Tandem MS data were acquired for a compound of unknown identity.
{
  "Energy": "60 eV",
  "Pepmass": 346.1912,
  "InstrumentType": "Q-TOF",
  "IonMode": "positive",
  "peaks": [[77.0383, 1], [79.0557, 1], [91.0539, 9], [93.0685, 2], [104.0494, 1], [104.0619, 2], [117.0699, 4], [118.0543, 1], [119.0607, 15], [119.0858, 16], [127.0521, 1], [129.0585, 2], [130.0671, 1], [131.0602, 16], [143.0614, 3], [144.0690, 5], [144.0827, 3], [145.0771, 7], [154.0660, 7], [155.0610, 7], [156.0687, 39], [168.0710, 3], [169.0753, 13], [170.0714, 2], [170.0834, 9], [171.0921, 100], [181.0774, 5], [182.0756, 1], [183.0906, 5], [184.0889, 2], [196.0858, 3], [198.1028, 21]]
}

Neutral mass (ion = [M+H]+): 346.1912 - 1.0073 = 345.1839 Da.
Accurate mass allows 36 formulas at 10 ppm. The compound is C22H23N3O (-0.5 ppm, 13 rings plus double bonds).
Interpreting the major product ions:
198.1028 C12H12N3+, loss of C10H12O
171.0921 C11H11N2+, loss of C11H13NO
170.0834 C11H10N2+, loss of C11H14NO
169.0753 C11H9N2+, loss of C11H15NO
156.0687 C10H8N2+, loss of C12H16NO
145.0771 C9H9N2+, loss of C13H15NO
119.0858 C9H11+, loss of C13H13N3O
119.0607 C7H7N2+, loss of C15H17NO
91.0539 C7H7+, loss of C15H17N3O; benzyl/tropylium
Cleavage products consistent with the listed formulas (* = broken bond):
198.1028 *N1CC=C(c2c[nH]c3ncccc23)CC1
145.0771 *C=C(*)c1c[nH]c2ncccc12
119.0858 *C(C)c1cccc(C)c1
119.0607 *c1c[nH]c2ncccc12
Note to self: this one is Cc1cccc(C(C)C(=O)N2CC=C(c3c[nH]c4ncccc34)CC2)c1, C22H23N3O.
